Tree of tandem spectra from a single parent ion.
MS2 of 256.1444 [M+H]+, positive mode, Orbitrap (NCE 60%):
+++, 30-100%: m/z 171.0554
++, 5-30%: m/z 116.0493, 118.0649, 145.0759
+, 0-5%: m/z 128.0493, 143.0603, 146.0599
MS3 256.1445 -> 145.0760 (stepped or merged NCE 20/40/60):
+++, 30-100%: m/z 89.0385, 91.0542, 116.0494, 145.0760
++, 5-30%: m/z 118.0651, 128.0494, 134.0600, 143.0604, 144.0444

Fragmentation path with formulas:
C15H18N3O+ -(C6H9NO)-> C9H9N2+
Question: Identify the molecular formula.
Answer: C15H17N3O
Question: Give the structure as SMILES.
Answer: O=C(Nc1cnc2ccccc2c1)NC1CCCC1
